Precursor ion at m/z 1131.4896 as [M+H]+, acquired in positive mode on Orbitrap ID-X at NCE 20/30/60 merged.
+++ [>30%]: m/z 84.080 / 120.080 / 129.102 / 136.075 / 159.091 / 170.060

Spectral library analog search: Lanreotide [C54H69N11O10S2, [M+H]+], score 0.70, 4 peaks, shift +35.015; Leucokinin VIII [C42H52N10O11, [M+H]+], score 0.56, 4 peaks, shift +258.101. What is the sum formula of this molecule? C57H70N12O9S2. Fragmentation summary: 159.091 C10H11N2+; 136.075 C8H10NO+; 120.080 C8H10N+. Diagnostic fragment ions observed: 159.091 = tryptophan immonium; 136.075 = tyrosine immonium; 120.080 = phenylalanine immonium. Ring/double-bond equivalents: 29. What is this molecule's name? Vapreotide. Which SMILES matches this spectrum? CC(C)C1NC(=O)C(CCCCN)NC(=O)C(Cc2c[nH]c3ccccc23)NC(=O)C(Cc2ccc(O)cc2)NC(=O)C(NC(=O)C(N)Cc2ccccc2)CSSCC(C(=O)NC(Cc2c[nH]c3ccccc23)C(N)=O)NC1=O.
